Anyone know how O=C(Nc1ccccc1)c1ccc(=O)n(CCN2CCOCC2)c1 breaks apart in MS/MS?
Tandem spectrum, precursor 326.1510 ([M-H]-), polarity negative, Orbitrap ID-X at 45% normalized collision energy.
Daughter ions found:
+++, > 30 %: 94.029 [C5H4NO-]; 213.066 [C12H9N2O2-]
++, 5–30 %: 41.998 [CNO-]; 84.045 [C4H6NO-]; 96.045 [C5H6NO-]; 120.045 [C7H6NO-]; 207.113 [C11H15N2O2-]; 326.150 [C18H20N3O3-]
